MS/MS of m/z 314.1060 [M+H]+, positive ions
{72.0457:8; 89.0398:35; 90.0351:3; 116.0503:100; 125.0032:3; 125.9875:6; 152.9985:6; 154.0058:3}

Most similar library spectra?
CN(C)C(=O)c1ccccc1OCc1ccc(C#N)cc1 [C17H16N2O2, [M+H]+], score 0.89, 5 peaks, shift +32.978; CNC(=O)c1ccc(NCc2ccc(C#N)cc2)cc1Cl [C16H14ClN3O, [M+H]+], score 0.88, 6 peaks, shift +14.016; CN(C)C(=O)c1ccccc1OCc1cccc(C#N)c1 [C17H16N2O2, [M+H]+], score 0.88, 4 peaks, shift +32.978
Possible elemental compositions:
C12H13F2N5O3 (+0.2 ppm), C17H16ClN3O (+1.7 ppm), C9H17ClF5N3O (+2.2 ppm), C11H17F2NO7 (+4.5 ppm), C12H18F3NO3S (+8.9 ppm); 46 CHNOPSFCl formulas within 10 ppm
Molecular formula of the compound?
C17H16ClN3O
Functional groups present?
amide; aniline nitrogen; nitrile; benzene ring; aryl chloride
Propose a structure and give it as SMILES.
CN(C)C(=O)c1ccc(NCc2ccc(C#N)cc2)cc1Cl
Name:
2-chloro-4-{[(4-cyanophenyl)methyl]amino}-N,N-dimethylbenzamide
Instrument:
Bruker timsTOF Pro 2
Which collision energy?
60 eV
Collision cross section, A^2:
181.8
